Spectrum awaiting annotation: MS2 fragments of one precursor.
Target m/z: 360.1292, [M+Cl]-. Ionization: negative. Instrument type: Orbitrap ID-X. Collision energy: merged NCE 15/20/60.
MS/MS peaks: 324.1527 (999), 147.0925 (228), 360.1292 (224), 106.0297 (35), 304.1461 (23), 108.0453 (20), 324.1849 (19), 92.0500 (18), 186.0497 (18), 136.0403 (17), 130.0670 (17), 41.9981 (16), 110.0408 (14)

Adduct [M+Cl]- -> M = 360.1292 - 34.9694 = 325.1598 Da
Taking C16H21F2N3O2 from the 17 candidates at 5 ppm (-1.2 ppm error, RDBE 7).
My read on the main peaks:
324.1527 C16H20F2N3O2-, loss of hydrogen chloride (ClH)
147.0925 C9H11N2-, loss of C7H10ClF2NO2
Substructures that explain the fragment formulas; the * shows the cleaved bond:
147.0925 *Nc1cnc2c(c1)CCCC2
Annotation: O=C(Nc1cnc2c(c1)CCCC2)N1CCC(F)(F)C(CO)C1, C16H21F2N3O2
